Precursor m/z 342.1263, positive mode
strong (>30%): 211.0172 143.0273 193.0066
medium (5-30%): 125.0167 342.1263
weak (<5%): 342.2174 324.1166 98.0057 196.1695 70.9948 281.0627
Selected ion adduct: [M+H]+
If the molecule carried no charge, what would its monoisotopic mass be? 341.1198
Provide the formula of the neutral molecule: C18H19N3O2S
Annotate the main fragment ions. 324.1166 C18H18N3OS+; 193.0066 C8H5N2O2S+; 125.0167 C5H5N2S+
Which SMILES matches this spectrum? CCCCc1ccc(NC(=O)c2cnc3scc(C)n3c2=O)cc1
Which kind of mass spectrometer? Orbitrap ID-X
Energy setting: NCE 20/30/60 merged
